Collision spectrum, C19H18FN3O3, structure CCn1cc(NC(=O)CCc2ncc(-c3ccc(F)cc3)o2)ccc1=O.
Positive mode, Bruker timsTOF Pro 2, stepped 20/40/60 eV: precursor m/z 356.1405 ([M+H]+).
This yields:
101.039 [8] / 121.046 [100] / 139.087 [9] / 175.087 [8] /
176.051 [74] <C10H7FNO+> / 218.062 [49] <C12H9FNO2+> / 338.131 [9] <C19H17FN3O2+> / 356.141 [79] <C19H19FN3O3+>
CCS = 193.0
